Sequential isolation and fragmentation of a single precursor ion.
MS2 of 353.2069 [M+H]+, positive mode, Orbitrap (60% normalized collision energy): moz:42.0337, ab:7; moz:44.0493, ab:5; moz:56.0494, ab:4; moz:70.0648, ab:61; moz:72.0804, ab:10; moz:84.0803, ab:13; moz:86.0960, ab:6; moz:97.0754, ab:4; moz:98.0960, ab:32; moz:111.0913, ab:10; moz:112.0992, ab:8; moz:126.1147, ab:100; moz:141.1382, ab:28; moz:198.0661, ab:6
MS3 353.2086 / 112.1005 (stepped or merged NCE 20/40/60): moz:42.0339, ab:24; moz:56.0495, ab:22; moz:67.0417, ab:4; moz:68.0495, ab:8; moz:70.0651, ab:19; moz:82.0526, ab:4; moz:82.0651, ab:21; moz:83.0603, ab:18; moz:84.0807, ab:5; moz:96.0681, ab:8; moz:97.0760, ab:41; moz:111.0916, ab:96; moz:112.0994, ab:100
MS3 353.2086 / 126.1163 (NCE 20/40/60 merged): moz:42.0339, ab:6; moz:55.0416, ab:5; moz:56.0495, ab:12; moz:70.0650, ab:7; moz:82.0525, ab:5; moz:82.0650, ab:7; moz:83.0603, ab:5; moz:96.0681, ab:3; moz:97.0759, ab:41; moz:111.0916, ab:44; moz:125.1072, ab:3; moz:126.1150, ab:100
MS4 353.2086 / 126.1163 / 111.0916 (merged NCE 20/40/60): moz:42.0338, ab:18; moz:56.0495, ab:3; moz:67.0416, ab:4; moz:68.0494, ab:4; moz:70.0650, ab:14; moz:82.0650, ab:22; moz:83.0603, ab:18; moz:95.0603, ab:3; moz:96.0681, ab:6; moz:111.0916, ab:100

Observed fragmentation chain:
C19H25N6O+, minus C13H13N4O gives C6H12N2+
What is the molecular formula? C19H24N6O
Deduced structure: CCN1CCN(Cc2nc3c(cnn3-c3ccccc3)c(=O)[nH]2)CC1C
